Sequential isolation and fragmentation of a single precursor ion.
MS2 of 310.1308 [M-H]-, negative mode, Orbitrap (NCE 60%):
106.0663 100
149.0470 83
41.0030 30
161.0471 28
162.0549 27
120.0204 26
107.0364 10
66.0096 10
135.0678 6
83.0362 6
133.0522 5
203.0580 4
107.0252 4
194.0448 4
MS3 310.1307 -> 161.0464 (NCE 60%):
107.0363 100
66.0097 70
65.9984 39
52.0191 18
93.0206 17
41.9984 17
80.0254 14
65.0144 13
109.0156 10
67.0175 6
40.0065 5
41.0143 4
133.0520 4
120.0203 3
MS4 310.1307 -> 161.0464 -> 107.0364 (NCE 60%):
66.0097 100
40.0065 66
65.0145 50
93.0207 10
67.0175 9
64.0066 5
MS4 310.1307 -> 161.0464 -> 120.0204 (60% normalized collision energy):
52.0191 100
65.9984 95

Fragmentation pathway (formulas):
C16H16N5O2- -(C9H11NO)-> C7H5N4O- -(C3H2O)-> C4H3N4-
C16H16N5O2- -(C9H11NO)-> C7H5N4O- -(C2H3N)-> C5H2N3O-
1. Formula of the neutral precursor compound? C16H17N5O2
2. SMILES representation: Cc1ccc(NC(=O)CCc2c(C)nc3nc[nH]n3c2=O)cc1
